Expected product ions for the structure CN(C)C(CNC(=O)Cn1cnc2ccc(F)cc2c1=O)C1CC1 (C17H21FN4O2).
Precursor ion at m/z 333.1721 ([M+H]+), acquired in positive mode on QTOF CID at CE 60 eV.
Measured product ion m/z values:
strong (>30%): 147.036 [C8H4FN2+] 148.024
medium (5-30%): 177.046 [C9H6FN2O+] 120.025
weak (<5%): 150.036 100.019
CCS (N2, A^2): 174.7
